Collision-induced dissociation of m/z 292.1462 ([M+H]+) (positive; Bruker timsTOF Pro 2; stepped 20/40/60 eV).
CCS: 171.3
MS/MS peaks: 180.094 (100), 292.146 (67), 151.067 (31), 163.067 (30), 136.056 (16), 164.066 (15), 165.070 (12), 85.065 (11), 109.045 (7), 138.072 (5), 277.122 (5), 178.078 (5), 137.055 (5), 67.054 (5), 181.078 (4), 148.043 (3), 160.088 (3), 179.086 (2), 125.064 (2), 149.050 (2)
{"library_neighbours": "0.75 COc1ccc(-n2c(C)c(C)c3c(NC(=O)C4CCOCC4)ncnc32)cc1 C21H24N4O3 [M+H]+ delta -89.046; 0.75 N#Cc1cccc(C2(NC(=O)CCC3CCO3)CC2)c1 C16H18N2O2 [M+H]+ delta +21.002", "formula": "C15H18FN3O2", "fragments": "277.122 C14H16FN3O2+, 180.094 C9H11FN3+, 178.078 C9H9FN3+, 138.072 C8H9FN+, 136.056 C8H7FN+, 109.045 C7H6F+, 85.065 C5H9O+, 67.054 C5H7+", "rdbe": "8", "name": "3-fluoro-2-methyl-N-{[5-(oxan-4-yl)-1,2,4-oxadiazol-3-yl]methyl}aniline", "smiles": "Cc1c(F)cccc1NCc1noc(C2CCOCC2)n1"}
